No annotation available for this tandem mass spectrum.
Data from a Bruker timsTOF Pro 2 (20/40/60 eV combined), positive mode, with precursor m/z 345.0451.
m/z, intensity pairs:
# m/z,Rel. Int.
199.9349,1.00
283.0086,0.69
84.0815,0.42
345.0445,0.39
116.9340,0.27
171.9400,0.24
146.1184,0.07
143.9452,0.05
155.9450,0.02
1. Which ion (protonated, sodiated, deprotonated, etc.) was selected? [M+H]+
2. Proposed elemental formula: C13H17BrN2O4
3. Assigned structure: O=C(c1c[nH]c(=O)c(Br)c1)N1CCCC(OCCO)C1
